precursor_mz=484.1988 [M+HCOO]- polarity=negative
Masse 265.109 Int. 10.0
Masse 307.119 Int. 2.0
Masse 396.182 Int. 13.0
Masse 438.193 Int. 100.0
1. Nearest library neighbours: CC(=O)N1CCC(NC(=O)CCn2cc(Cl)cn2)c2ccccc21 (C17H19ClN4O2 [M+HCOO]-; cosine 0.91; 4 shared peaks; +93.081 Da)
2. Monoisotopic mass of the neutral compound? 439.2008
3. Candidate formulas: C19H35Cl2N3O4 (+0.3 ppm), C26H25N5O2 (-0.5 ppm), C17H31ClFN5O5 (+1.9 ppm), C14H33F3N5O3PS (+2.8 ppm), C17H30F5NO6 (+2.9 ppm); 62 CHNOPSFCl formulas within 5 ppm
4. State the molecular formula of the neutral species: C26H25N5O2
5. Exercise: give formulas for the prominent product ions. 438.193 C26H24N5O2-, 396.182 C24H22N5O-, 265.109 C15H13N4O-
6. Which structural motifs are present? amide, benzene ring, pyridine, pyrazole
7. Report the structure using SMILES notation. CC(=O)N1CCC(NC(=O)c2cc(-c3ccccc3)nc3c2c(C)nn3C)c2ccccc21
8. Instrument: Orbitrap ID-X
9. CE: NCE 20%
